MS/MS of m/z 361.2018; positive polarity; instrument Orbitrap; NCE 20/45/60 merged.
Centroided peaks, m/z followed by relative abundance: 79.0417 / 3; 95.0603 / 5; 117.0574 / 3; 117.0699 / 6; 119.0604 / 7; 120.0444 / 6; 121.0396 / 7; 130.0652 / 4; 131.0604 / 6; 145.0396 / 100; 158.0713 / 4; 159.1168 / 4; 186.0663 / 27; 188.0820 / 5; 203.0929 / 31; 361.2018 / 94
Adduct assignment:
[M+H]+
Predicted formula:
C22H24N4O
Structure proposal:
Cc1c(C(=O)NC(C)c2ccc3c(c2)CCCC3)cnn1-c1ccncc1
